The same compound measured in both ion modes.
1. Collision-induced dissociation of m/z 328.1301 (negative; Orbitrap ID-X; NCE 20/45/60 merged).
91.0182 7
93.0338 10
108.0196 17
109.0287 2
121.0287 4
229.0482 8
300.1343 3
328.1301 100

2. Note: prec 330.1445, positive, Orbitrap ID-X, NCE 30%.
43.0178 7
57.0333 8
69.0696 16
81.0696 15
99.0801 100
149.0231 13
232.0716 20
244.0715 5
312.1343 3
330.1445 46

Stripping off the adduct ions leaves 329.1374 from 328.1301 as [M-H]-; 329.1372 from 330.1445 as [M+H]+.
MolecularFormula: C17H19N3O4
Which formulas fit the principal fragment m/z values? from the [M-H]- precursor, 229.0482 C11H7N3O3-, 121.0287 C7H5O2-, 108.0196 C4H2N3O-, 93.0338 C6H5O-, 91.0182 C6H3O-
Structure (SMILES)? c1cc(C(=O)Nc2cnn(CC3CCOCC3)c2)cc2c1OCO2
